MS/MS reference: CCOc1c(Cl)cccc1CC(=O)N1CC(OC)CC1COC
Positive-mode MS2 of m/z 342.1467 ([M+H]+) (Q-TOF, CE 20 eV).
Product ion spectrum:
SMALL PEAKS (up to 5%): 82.066 [C5H8N+], 141.010 [C7H6ClO+], 169.042 [C9H10ClO+]
MID-SIZE PEAKS (5 to 30%): 114.092 [C6H12NO+], 169.006 [C8H6ClO2+], 310.122 [C16H21ClNO3+]
BIG PEAKS (over 30%): 146.118 [C7H16NO2+], 342.148 [C17H25ClNO4+]
